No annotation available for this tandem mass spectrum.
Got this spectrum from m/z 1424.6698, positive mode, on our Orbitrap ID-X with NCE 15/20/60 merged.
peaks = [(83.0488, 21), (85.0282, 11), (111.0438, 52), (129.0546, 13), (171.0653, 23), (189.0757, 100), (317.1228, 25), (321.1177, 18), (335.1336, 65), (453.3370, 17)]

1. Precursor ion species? [M+NH4]+
2. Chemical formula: C66H102O32
3. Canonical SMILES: O=CC1(C)C(OC2OC(C(=O)O)C(O)C(O)C2OC2OC(CO)C(O)C(O)C2O)CCC2(C)C1CCC1(C)C2CC=C2C3CC(C)(C)CCC3(C(=O)OC3OC(C)C(OC(C)=O)C(OC4OC(CO)C(O)C4O)C3OC3OC(C)C(OC4OCC(O)C(O)C4O)C(O)C3O)CCC21C
4. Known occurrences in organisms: Gypsophila vaccaria
